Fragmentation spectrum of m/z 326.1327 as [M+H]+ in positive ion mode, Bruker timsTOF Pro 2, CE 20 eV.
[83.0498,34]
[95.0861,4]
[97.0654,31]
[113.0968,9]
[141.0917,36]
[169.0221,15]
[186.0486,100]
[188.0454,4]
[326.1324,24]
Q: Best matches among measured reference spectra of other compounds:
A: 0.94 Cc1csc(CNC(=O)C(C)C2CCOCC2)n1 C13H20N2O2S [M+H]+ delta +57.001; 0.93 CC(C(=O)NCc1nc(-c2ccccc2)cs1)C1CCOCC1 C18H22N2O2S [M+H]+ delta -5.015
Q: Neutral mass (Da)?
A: 325.1245
Q: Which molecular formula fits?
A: C17H21ClFNO2
Q: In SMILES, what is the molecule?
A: CC(C(=O)NC1CC1c1c(F)cccc1Cl)C1CCOCC1
